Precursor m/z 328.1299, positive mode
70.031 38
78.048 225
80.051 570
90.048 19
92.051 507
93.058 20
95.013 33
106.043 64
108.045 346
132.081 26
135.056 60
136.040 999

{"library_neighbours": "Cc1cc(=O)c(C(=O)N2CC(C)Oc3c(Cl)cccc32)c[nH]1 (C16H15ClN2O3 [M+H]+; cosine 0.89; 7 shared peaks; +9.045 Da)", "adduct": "[M+H]+", "neutral_mass": "327.1219", "formula": "C17H17N3O4", "fragments": "136.040 C7H6NO2+; 108.045 C6H6NO+; 92.051 C6H6N+; 80.051 C5H6N+; 78.048 C6H6+", "groups": "amide, nitro, benzene ring, pyridine", "smiles": "Cc1cc(=O)c(C(=O)N(Cc2ccc([N+](=O)[O-])cc2)C2CC2)c[nH]1", "name": "N-cyclopropyl-6-methyl-N-[(4-nitrophenyl)methyl]-4-oxo-1,4-dihydropyridine-3-carboxamide", "instrument": "Bruker timsTOF Pro 2", "collision_energy": "60 eV", "ccs": "182.1"}
